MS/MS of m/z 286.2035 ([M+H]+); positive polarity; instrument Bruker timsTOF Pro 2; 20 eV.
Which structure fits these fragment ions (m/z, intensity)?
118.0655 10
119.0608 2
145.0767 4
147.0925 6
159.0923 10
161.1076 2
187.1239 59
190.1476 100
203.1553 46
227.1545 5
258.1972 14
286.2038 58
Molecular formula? C16H23N5. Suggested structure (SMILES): Cn1nncc1CNc1ccccc1N1CCCCCC1.
